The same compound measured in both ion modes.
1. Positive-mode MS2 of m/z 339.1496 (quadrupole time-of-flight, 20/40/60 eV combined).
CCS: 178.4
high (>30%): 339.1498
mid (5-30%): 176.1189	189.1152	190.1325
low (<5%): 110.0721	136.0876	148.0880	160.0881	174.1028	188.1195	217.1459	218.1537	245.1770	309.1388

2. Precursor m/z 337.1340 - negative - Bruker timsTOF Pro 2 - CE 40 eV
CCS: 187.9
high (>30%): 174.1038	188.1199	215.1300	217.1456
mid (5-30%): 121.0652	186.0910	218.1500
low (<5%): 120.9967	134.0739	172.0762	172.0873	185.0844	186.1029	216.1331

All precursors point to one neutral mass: 338.1423 from 339.1496 as [M+H]+, 338.1413 from 337.1340 as [M-H]-.
formula: C15H22N4O3S
fragments: from the [M-H]- precursor, 217.1456 C12H17N4-; 215.1300 C12H15N4-; 188.1199 C11H14N3-; 186.1029 C11H12N3-; 174.1038 C10H12N3-
smiles: O=S(=O)(C1COC1)N1CC(c2nc(C3CC3)n[nH]2)C(C2CC2)C1
